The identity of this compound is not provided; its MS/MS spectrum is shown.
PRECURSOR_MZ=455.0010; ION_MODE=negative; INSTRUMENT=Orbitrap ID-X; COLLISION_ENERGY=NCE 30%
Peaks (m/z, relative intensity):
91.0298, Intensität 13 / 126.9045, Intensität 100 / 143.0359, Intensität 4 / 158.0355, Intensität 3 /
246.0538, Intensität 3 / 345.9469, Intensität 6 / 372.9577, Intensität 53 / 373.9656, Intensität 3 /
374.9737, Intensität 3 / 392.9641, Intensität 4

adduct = [M-H]-
formula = C16H14FIN4O3
smiles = O=C(NOCCO)c1ccc2cncn2c1Nc1ccc(I)cc1F
